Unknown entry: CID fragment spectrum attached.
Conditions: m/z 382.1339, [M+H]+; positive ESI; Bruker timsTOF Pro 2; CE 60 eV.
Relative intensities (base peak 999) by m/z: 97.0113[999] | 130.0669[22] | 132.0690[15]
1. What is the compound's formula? C19H19N5O2S
2. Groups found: amide, benzene ring, thiophene
3. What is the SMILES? CC(=O)Nc1cccc2c1CCN(C(=O)c1cn(Cc3cccs3)nn1)C2
